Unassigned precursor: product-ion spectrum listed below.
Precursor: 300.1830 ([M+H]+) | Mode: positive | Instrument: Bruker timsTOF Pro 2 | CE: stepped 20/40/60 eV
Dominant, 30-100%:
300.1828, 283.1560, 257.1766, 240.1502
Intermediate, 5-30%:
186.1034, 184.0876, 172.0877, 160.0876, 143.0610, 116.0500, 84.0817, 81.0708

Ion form [M+H]+; neutral M computed as 300.1830 - 1.0073 = 299.1757.
10 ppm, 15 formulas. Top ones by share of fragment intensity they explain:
C8H23ClFN9 +2.8 ppm, 19%
C16H21N5O +3.7 ppm, 93%
C16H29NS2 +5.3 ppm, 19%
C8H25N7O3S +5.9 ppm, 55%
m/z 160.0876 fits C16H21N5O (as C9H10N3+) and rules out C8H25N7O3S.
Most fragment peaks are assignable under C16H21N5O, so it is kept (+3.7 ppm, RDBE 9).
Peak-by-peak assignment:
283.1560 C16H19N4O+, loss of ammonia (H3N)
257.1766 C15H21N4+, loss of isocyanic acid (CHNO)
240.1502 C15H18N3+, loss of CH4N2O
184.0876 C11H10N3+, loss of C5H12N2O
172.0877 C10H10N3+, loss of C6H12N2O
160.0876 C9H10N3+, loss of C7H12N2O
143.0610 C9H7N2+, loss of C7H15N3O
Everything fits Cc1cccc2c(N3CCCCC3CNC(N)=O)ncnc12, a C16H21N5O molecule.
